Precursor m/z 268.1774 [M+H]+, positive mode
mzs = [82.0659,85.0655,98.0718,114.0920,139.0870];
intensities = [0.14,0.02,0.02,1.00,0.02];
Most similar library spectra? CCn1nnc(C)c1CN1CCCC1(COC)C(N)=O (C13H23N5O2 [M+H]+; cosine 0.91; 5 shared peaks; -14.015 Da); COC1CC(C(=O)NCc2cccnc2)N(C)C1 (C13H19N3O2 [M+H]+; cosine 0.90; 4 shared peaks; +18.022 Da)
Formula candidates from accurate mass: C12H21N5O2 (+2.2 ppm), C11H26ClN3O2 (-4.6 ppm), C7H22ClN9 (+5.4 ppm), C11H25NO6 (+7.2 ppm); 6 CHNOPSFCl formulas within 10 ppm
Molecular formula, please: C12H21N5O2
What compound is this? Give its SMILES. CCn1nncc1CN1CCCC1(COC)C(N)=O
Which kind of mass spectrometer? Bruker timsTOF Pro 2
Energy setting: 40 eV
Collision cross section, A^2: 158.6
